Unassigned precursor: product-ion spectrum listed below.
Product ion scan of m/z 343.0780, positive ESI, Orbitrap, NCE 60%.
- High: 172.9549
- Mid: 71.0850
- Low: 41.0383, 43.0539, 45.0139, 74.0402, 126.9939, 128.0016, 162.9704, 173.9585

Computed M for [M+H-H2O]+: 343.0780 + 17.0033 = 360.0813
The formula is C14H19BCl2N2O4 (-0.6 ppm, RDBE 6).
Going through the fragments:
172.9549 C7H3Cl2O+, loss of C7H15BN2O2
71.0850 C5H11+, loss of C9H7BCl2N2O3
45.0139 BH2O2+, loss of C14H16Cl2N2O
43.0539 C3H7+, loss of C11H11BCl2N2O3
41.0383 C3H5+, loss of C11H13BCl2N2O3
Final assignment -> Ixazomib, C14H19BCl2N2O4, C(C)(C)CC(NC(=O)CNC(=O)c1cc(Cl)ccc1Cl)B(O)O
Molecule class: Benzoic acids and derivatives
